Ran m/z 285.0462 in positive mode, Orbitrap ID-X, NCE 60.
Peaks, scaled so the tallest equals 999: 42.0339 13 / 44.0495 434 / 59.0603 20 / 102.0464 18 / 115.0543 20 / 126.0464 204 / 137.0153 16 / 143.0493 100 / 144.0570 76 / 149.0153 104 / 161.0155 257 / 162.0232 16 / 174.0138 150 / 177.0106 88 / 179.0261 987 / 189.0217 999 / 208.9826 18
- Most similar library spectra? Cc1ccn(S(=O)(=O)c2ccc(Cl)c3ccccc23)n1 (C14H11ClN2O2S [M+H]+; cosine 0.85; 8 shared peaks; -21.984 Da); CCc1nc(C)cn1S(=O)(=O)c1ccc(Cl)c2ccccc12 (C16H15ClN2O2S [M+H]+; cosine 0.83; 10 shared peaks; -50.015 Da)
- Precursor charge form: [M+H]+
- Monoisotopic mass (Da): 284.0386
- Possible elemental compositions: C12H13ClN2O2S (+1.0 ppm), C18H5FN2O (+1.2 ppm), C15H6F2N2O2 (-2.9 ppm), C9H14ClFN2O3S (-3.0 ppm), C10H12N4O2S2 (-4.4 ppm); 28 CHNOPSFCl formulas within 5 ppm
- Which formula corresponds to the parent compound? C12H13ClN2O2S
- Which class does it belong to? Naphthalene sulfonic acids and derivatives
- Which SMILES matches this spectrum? NCCNS(=O)(=O)c1cccc2c(Cl)cccc12
- Name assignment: N-(2-Aminoethyl)-5-chloronaphthalene-1-sulfonamide
